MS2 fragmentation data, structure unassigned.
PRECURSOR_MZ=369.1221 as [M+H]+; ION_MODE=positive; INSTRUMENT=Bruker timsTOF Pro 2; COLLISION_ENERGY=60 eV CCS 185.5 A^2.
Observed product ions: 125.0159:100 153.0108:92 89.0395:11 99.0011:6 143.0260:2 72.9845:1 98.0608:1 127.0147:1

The [M+H]+ assignment implies a neutral mass of 369.1221 - 1.0073 = 368.1148 Da.
Formula: C17H21ClN2O5, +2.5 ppm, RDBE 8 (one of 117 candidates at 10 ppm).
Given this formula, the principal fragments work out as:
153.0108 C8H6ClO+, loss of C9H16N2O4
125.0159 C7H6Cl+, loss of C10H16N2O5; chlorobenzyl
89.0395 C7H5+, loss of C10H17ClN2O5
Parts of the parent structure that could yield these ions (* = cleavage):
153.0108 *C(=O)c1ccc(Cl)c(C)c1
125.0159 *c1ccc(Cl)c(C)c1
89.0395 *c1ccc(*)c(C)c1
Everything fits CC(=O)N(CC(=O)O)CC1CN(C(=O)c2ccc(Cl)c(C)c2)CCO1, a C17H21ClN2O5 molecule.
